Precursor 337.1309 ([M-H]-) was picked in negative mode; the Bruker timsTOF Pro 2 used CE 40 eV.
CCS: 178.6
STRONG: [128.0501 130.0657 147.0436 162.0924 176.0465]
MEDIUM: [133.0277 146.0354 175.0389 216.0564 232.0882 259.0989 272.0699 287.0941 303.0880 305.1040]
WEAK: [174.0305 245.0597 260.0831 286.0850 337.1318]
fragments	305.1040 C17H13N4O2-, 303.0880 C17H11N4O2-, 287.0941 C17H11N4O-, 176.0465 C8H6N3O2-, 162.0924 C10H12NO-, 146.0354 C7H4N3O-, 130.0657 C9H8N-, 128.0501 C9H6N-
neutral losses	CH4O (methanol) to 305.1040
formula	C18H18N4O3
rdbe	12
smiles	COC1Cc2ccccc2N(C(=O)c2cnc3c(cnn3C)c2O)C1
